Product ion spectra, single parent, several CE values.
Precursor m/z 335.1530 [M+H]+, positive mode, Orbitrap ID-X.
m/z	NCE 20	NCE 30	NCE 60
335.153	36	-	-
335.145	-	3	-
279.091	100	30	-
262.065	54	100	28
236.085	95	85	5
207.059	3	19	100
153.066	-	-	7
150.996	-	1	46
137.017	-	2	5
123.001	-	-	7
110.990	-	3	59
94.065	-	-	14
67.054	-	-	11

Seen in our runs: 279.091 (C12H15N4O2S+) tops the low-energy scan, 207.059 (C10H11N2OS+) tops the high-energy scan.
Fragment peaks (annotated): 279.091 C12H15N4O2S+, 262.065 C12H12N3O2S+, 236.085 C11H14N3OS+, 207.059 C10H11N2OS+, 150.996 C6H3N2OS+, 94.065 C6H8N+, 67.054 C5H7+
Empirical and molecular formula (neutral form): C16H22N4O2S
Propose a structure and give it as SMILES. CC(C)(C)NC(=O)N1CCCC(c2nnc(-c3ccsc3)o2)C1
